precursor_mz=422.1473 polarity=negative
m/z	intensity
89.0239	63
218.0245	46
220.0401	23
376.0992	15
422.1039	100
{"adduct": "[M+Cl]-", "candidate_formulas": "C15H34ClN3O2S2 (-0.5 ppm), C18H24F3N3O3 (+2.4 ppm), C17H35Cl2NO2S (+3.5 ppm), C16H29N5O2S2 (+4.2 ppm), C12H27ClFN7O4 (-4.7 ppm); 38 CHNOPSFCl formulas within 5 ppm", "formula": "C18H24F3N3O3", "smiles": "O=C(NC1CCN(C(=O)c2ccoc2)CC1)C1CCCN(CC(F)(F)F)C1", "instrument": "Orbitrap ID-X", "collision_energy": "NCE 20"}
